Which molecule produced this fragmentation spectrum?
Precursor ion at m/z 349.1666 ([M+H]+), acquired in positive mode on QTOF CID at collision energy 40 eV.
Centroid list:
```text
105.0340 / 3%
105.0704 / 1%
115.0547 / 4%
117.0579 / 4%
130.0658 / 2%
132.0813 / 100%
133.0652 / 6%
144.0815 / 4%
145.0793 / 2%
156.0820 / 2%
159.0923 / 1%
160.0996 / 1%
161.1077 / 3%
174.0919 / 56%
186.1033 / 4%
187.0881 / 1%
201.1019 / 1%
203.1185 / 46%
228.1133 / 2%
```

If [M+H]+ is correct, the neutral compound is 349.1666 - 1.0073 = 348.1593 Da.
My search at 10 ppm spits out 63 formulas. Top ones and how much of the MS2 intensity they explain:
C17H21FN4O3 -1.3 ppm, 99%
C20H20N4O2 +2.0 ppm, 99%
C10H18F2N10O2 +3.2 ppm, 99%
C13H17FN10O +6.4 ppm, 99%
Result: C20H20N4O2 (+2.0 ppm, RDBE 13). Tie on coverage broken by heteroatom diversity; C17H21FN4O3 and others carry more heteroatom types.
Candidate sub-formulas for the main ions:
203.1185 C12H15N2O+, loss of C8H6N2O
186.1033 C11H12N3+, loss of C9H9NO2
174.0919 C11H12NO+, loss of C9H9N3O
133.0652 C9H9O+, loss of C11H12N4O
132.0813 C9H10N+, loss of C11H11N3O2
Here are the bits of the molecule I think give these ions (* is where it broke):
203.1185 *CN1CCc2c(cccc2NC(C)=O)C1
174.0919 *CCc1c(C*)cccc1NC(C)=O
132.0813 *c1cccc2c1CCN(*)C2
The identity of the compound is CC(=O)Nc1cccc2c1CCN(Cc1noc(-c3ccccc3)n1)C2, formula C20H20N4O2.
